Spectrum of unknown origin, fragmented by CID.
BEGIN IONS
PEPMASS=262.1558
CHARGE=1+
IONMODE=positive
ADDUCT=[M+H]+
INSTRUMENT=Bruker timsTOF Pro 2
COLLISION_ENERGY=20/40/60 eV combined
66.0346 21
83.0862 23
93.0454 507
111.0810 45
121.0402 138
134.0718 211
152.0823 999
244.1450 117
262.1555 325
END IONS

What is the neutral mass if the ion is [M+H]+? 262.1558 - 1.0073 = 261.1485 Da.
How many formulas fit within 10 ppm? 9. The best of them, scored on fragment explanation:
C14H19N3O2 +3.1 ppm, 100%
C12H24NO3P -3.3 ppm, 100%
C13H24ClNO2 -4.0 ppm, 99%
Equal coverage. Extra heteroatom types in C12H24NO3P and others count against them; C14H19N3O2 stands (+3.1 ppm, RDBE 7).
Given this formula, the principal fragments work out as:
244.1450 C14H18N3O+, loss of water (H2O)
152.0823 C7H10N3O+, loss of C7H10O
134.0718 C7H8N3+, loss of C7H12O2
121.0402 C6H5N2O+, loss of C8H15NO
111.0810 C7H11O+, loss of C7H9N3O
93.0454 C5H5N2+, loss of C9H15NO2
Hit: N-methyl-6-[(1R,2R)-2-propylcyclopropaneamido]pyridine-2-carboxamide, C14H19N3O2, CCCC1CC1C(=O)Nc1cccc(C(=O)NC)n1
